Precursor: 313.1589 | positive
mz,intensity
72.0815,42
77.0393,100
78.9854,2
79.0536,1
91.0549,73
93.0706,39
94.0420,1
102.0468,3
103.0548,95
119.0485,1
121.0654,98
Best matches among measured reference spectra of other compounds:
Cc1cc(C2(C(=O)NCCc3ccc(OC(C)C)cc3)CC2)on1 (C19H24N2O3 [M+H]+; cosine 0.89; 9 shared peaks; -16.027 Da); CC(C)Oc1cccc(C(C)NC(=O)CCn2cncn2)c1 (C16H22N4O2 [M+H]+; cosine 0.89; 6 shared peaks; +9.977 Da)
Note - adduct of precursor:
[M+H]+
Q: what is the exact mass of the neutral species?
312.1508
Possible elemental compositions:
C15H24N2O3S (+2.8 ppm), C11H23F2N4O2P (-3.3 ppm), C16H25O4P (+8.3 ppm), C15H27ClF2S (+8.4 ppm); 34 CHNOPSFCl formulas within 10 ppm
Q: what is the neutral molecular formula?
C15H24N2O3S
Key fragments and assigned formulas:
121.0654 C8H9O+; 103.0548 C8H7+; 77.0393 C6H5+
The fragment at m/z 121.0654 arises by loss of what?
C7H16N2O2S
Structural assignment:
CCCC(N)C(=O)N(C)C(C)c1ccc(S(C)(=O)=O)cc1
Which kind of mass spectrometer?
Bruker timsTOF Pro 2
Which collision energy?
60 eV
Collision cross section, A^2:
179.6
